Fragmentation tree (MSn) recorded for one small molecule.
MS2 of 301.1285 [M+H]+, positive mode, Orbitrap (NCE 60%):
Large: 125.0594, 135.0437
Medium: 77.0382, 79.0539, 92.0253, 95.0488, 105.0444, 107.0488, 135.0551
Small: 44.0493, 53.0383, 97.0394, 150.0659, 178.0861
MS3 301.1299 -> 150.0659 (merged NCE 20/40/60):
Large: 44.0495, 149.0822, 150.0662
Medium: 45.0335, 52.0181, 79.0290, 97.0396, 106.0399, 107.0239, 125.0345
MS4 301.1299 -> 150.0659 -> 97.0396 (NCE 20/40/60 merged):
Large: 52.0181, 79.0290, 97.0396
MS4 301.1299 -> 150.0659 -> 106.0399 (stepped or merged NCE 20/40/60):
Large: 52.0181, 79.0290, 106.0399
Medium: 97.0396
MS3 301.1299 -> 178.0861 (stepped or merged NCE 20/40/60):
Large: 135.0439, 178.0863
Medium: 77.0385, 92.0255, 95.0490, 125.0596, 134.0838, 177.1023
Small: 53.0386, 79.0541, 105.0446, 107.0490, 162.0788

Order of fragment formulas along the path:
C15H17N4O3+ -(C8H9NO2)-> C7H8N3O+ -(C3H3N)-> C4H5N2O+
C15H17N4O3+ -(C8H9NO2)-> C7H8N3O+ -(C2H4O)-> C5H4N3+
C15H17N4O3+ -(C5H5N3O)-> C10H12NO2+
{"formula": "C15H16N4O3", "smiles": "COc1cccc(C(=O)NCCNC(=O)c2cnccn2)c1", "name": "N-(2-{[(3-methoxyphenyl)carbonyl]amino}ethyl)pyrazine-2-carboxamide"}
